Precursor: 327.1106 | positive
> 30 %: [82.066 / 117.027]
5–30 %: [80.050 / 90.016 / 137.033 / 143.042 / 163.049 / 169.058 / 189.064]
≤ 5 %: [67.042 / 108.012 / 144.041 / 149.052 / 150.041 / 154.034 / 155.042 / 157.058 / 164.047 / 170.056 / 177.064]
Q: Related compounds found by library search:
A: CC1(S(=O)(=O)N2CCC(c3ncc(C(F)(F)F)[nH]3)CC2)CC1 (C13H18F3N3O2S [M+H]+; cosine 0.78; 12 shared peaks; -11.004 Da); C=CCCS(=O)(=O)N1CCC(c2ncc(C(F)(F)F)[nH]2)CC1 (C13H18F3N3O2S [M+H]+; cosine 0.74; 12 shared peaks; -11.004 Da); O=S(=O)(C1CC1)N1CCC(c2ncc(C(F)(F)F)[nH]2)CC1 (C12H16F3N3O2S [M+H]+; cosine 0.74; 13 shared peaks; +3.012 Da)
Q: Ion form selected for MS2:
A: [M+H]+
Q: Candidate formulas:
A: C12H22O8S (-0.7 ppm), C10H20Cl2N6O2 (+2.6 ppm), C11H17F3N4O2S (+2.7 ppm), C15H19ClF4O (-8.4 ppm); 64 CHNOPSFCl formulas within 10 ppm
Q: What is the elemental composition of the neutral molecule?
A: C11H17F3N4O2S
Q: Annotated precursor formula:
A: C11H18F3N4O2S+
Q: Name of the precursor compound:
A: N,N-dimethyl-4-[4-(trifluoromethyl)-1H-imidazol-2-yl]piperidine-1-sulfonamide
Q: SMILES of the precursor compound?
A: CN(C)S(=O)(=O)N1CCC(c2nc(C(F)(F)F)c[nH]2)CC1
Q: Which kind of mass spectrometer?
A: Bruker timsTOF Pro 2
Q: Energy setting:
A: 60 eV
